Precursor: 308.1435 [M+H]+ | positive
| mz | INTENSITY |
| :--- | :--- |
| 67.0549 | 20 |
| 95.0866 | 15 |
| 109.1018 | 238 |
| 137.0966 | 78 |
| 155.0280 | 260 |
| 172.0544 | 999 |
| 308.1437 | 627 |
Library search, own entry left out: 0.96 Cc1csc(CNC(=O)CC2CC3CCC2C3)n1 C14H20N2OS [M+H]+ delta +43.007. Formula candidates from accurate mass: C12H22FN3O3S (-1.2 ppm), C15H21N3O2S (+2.5 ppm), C10H22ClN7S (+5.3 ppm), C8H21F3N5O2P (-7.4 ppm), C15H18FN3O3 (+9.8 ppm); 31 CHNOPSFCl formulas within 10 ppm. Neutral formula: C15H21N3O2S. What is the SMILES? C1CC2CC1C(CC(=O)NCc1nc(C)c(C(N)=O)s1)C2. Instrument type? Bruker timsTOF Pro 2. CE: 20 eV. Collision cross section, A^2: 178.9.
